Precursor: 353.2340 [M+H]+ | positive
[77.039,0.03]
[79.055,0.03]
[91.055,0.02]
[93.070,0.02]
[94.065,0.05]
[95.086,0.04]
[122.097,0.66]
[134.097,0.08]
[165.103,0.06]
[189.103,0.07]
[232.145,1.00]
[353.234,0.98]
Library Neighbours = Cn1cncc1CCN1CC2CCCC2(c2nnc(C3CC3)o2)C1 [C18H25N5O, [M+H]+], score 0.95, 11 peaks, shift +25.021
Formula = C21H28N4O
Fragments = 232.145 C13H18N3O+, 189.103 C11H13N2O+, 165.103 C9H13N2O+, 134.097 C9H12N+, 122.097 C8H12N+, 95.086 C7H11+, 94.065 C6H8N+
Groups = tertiary amine; pyridine; pyrrolidine
Smiles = C12(c3nnc(C4CC4)o3)CCCC1CN(CCc1ncc(C)cc1C)C2
Instrument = Bruker timsTOF Pro 2
Collision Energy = 20/40/60 eV combined
Ccs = 187.7
